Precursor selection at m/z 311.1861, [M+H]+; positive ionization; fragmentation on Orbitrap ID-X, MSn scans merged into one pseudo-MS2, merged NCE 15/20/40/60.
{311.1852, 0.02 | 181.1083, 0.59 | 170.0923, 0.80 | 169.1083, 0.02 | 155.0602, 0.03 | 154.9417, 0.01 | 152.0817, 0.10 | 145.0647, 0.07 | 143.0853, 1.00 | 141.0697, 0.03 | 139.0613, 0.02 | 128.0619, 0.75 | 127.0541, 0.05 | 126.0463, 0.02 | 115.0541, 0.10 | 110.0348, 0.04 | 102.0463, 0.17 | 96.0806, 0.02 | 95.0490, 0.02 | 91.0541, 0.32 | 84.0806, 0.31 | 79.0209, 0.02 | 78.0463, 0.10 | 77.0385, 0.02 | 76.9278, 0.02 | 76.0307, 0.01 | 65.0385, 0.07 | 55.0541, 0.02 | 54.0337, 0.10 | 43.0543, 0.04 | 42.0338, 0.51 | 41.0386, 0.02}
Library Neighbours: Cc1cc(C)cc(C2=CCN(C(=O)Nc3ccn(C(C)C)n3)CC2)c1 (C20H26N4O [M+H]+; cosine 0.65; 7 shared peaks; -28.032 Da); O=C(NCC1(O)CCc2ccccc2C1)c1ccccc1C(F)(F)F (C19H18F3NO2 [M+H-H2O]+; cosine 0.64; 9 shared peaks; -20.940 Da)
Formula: C18H22N4O
Smiles: Cc1c(C(=O)N2CC=C(c3ccccc3)CC2)nnn1C(C)C
